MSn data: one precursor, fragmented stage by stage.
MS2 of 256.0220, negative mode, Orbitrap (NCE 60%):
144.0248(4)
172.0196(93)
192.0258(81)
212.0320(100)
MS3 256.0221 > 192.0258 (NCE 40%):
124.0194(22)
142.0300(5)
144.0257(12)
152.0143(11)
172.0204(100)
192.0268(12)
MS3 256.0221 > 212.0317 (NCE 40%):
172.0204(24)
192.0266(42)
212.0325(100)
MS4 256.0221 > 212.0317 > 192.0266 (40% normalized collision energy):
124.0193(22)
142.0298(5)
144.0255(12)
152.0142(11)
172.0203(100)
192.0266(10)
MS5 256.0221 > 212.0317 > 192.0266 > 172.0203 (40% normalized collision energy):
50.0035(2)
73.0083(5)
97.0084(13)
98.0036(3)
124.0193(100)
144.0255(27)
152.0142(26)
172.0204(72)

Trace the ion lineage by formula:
C11H5F3NO3- -(CHFO2)-> C10H4F2NO-
C11H5F3NO3- -(CO2)-> C10H5F3NO- -(FH)-> C10H4F2NO- -(FH)-> C10H3FNO-
{"adduct": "[M-H]-", "formula": "C11H6F3NO3", "smiles": "O=C(O)c1c[nH]c2c(C(F)(F)F)cccc2c1=O"}
